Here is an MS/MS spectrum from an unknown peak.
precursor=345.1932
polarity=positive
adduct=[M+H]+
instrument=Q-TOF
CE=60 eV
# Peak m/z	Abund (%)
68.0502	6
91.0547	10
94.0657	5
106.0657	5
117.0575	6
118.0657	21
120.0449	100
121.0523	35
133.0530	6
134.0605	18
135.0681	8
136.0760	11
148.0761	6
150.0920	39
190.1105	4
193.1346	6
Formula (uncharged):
C18H24N4O3
What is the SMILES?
COc1ccccc1N1CCN(C(=O)NCc2c(C)noc2C)CC1
Identified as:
N-[(3,5-dimethyl-1,2-oxazol-4-yl)methyl]-4-(2-methoxyphenyl)piperazine-1-carboxamide
